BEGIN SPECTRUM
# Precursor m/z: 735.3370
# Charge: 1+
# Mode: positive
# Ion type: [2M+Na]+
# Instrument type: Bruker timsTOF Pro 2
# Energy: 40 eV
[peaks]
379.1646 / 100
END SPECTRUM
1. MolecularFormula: C20H24N2O4
